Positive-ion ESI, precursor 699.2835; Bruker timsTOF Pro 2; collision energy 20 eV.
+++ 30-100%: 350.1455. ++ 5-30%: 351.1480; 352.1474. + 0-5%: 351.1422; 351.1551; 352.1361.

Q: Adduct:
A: [2M+H]+
Q: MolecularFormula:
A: C16H20FN5OS
